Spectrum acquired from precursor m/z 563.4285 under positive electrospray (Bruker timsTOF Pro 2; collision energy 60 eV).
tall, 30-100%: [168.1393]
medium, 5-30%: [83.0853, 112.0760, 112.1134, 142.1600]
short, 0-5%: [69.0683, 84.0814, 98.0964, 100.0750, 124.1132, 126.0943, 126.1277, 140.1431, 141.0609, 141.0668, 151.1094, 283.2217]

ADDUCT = [2M+H]+
FORMULA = C15H27N3O2
GROUPS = lactam, urea, piperidine
SMILES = CCC1(CC)CCN(C(=O)NCC2CNC(=O)C2)CC1
